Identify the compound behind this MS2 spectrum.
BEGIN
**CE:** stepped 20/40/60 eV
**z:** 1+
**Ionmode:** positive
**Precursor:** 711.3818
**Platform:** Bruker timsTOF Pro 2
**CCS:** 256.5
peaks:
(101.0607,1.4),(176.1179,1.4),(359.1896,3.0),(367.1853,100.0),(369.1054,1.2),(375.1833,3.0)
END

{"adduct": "[2M+Na]+", "formula": "C17H24N6O2", "smiles": "CN(C)c1ccc(C2CCCN2C(=O)c2cn(C)nc2COC)nn1"}
